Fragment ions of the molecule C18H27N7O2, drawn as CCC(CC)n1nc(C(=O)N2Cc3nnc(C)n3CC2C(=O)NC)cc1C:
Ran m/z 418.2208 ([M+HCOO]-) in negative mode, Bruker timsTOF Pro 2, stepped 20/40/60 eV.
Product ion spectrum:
[125.036,11] (C5H5N2O2-); [151.124,25] (C9H15N2-); [163.062,12] (C7H7N4O-); [208.146,14] (C11H18N3O-); [220.084,12] (C9H10N5O2-); [220.146,13] (C12H18N3O-); [277.167,78] (C14H21N4O2-); [287.162,4] (C14H19N6O-); [289.179,3] (C14H21N6O-); [315.193,12] (C16H23N6O-); [372.215,100] (C18H26N7O2-).
CCS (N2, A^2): 199.3
